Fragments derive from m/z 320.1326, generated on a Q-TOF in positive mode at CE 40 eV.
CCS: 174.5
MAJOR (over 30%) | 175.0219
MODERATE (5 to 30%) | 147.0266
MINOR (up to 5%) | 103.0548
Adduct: [M+H]+
Candidate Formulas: C14H22FNO4S (-0.1 ppm), C17H21NO3S (+3.5 ppm), C12H22ClN5OS (+6.2 ppm); 39 CHNOPSFCl formulas within 10 ppm
Formula: C17H21NO3S
Smiles: COCCC1COCCN1C(=O)c1cc2cc(C)ccc2s1
